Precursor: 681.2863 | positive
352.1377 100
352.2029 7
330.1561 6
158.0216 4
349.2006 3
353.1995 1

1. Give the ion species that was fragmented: [2M+Na]+
2. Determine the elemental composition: C16H19N5O3
3. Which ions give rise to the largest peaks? 352.1377 C16H19N5NaO3+, 158.0216 C7H5NNaO2+
4. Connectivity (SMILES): COc1ccnc(N2CCN(C(=O)c3ccc(C)[nH]c3=O)CC2)n1
5. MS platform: Bruker timsTOF Pro 2
6. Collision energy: 40 eV
7. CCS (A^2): 259.8
